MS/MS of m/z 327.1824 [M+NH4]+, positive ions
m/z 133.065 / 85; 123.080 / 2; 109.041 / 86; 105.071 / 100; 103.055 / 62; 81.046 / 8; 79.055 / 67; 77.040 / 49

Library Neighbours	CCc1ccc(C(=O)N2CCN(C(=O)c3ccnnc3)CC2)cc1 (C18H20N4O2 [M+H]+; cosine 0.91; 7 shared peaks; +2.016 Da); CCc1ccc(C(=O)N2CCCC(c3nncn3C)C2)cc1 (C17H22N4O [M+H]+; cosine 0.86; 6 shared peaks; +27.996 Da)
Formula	C18H19N3O2
Smiles	Cc1ccn(C)c1C(=O)N1CCOC(c2cccc(C#N)c2)C1
Instrument	Bruker timsTOF Pro 2
Collision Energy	60 eV
Ccs	181.0
